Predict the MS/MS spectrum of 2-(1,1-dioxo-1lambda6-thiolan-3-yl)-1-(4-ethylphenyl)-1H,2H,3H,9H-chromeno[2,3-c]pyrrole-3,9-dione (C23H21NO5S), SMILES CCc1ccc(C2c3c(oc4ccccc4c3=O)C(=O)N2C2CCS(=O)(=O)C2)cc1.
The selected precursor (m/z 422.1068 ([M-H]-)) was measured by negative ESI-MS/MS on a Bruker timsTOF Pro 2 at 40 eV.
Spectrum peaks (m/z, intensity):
strong (>30%): 304.0983 145.0300 276.1027
weak (<5%): 129.0341 232.1130 260.1062 277.1110
CCS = 205.4
